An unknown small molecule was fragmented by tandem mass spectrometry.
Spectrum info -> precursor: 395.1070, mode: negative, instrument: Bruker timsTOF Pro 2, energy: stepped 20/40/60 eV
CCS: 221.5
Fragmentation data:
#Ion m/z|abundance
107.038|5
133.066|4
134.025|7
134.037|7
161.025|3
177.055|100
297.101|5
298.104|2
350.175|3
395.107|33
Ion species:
[M-H]-
What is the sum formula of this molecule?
C21H20N2O4S
What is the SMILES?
COc1ccc2c(c1)OCC(C(=O)Nc1cccc(OCc3cscn3)c1)C2
Identify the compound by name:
7-methoxy-N-{3-[(1,3-thiazol-4-yl)methoxy]phenyl}-3,4-dihydro-2H-1-benzopyran-3-carboxamide
